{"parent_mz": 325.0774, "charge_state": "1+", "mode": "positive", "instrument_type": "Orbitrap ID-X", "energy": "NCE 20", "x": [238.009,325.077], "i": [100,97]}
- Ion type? [M+H]+
- Possible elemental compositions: C15H17ClN2O2S (+0.6 ppm), C14H17N2O3PS (+1.2 ppm), C13H13FN4O3S (+2.7 ppm), C13H22ClO3PS (-4.5 ppm), C11H10F2N8S (-4.9 ppm); 49 CHNOPSFCl formulas within 5 ppm
- Provide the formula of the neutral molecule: C15H17ClN2O2S
- Library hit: 3-chloro-N-[2-(morpholin-4-yl)ethyl]-1-benzothiophene-2-carboxamide
- Resolved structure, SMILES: C(CNC(=O)c1sc2ccccc2c1Cl)N1CCOCC1
